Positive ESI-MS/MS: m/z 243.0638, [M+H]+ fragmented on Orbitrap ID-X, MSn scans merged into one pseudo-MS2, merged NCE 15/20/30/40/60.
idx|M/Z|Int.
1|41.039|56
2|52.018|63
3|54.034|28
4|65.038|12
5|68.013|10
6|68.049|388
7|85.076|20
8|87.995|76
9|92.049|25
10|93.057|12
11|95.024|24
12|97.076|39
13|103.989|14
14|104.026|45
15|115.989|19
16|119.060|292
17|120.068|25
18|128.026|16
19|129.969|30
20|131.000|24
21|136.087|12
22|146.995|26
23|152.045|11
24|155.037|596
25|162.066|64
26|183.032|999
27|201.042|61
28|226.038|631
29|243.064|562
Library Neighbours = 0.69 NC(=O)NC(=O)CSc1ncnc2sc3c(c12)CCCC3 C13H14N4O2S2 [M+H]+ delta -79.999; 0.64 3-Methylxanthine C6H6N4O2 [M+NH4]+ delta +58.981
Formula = C9H11ClN4O2
Rdbe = 6
Class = Diazines / Pyrimidines and pyrimidine derivatives
Groups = pyrimidine, aryl chloride
Smiles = N=C1CCCN1Cc1nc(O)nc(O)c1Cl
Name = Tipiracil
